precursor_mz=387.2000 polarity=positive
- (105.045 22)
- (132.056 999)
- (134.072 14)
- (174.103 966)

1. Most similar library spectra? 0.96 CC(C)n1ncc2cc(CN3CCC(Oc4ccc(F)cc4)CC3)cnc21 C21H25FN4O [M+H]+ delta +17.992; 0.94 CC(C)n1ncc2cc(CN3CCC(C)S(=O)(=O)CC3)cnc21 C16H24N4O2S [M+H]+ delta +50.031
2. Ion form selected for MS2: [M+H]+
3. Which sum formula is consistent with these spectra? C21H24F2N4O
4. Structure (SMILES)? CC(C)n1ncc2cc(CN3CCC(Oc4ccc(F)cc4F)CC3)cnc21
5. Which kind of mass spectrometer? Bruker timsTOF Pro 2
6. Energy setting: 40 eV
7. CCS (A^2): 201.5
